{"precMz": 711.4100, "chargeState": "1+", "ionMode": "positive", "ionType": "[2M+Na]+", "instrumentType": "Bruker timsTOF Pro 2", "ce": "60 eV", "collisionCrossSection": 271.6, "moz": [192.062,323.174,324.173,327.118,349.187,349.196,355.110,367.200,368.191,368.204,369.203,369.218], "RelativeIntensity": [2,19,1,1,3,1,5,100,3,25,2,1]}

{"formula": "C20H28N2O3", "precursor_ion": "C40H56N4NaO6+", "fragments": "367.200 C20H28N2NaO3+; 323.174 C18H24N2NaO2+", "smiles": "CC(O)C(NC(=O)C1CC1)C(=O)N1CC(c2ccccc2)C(C)(C)C1"}
